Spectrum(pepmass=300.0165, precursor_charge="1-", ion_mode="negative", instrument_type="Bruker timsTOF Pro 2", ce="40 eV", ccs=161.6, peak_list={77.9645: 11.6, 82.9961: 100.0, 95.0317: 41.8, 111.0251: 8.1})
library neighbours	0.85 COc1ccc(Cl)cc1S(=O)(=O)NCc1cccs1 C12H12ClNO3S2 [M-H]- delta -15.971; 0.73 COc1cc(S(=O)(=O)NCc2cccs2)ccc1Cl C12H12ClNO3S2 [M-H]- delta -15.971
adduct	[M-H]-
formula	C12H12FNO3S2
smiles	c1csc(CNS(=O)(=O)c2ccc(F)cc2OC)c1
